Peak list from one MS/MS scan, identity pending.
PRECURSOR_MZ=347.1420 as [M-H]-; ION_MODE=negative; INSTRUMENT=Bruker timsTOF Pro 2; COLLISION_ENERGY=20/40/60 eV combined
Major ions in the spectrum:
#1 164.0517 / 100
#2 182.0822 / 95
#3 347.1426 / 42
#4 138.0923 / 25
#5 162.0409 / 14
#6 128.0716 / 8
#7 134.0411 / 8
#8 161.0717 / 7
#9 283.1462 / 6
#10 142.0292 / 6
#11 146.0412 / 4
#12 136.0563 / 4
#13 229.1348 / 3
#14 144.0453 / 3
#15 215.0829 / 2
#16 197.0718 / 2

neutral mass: 348.1485
precursor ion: C18H20FN2O4-
fragments: 182.0822 C9H12NO3-, 164.0517 C9H7FNO-, 138.0923 C8H12NO-
formula: C18H21FN2O4
rdbe: 9
groups: carboxylic acid; amide; lactam; benzene ring; piperidine; aryl fluoride
smiles: C(CN1C(=O)CCc2cc(F)ccc21)C(=O)N1CCCC(C(=O)O)C1
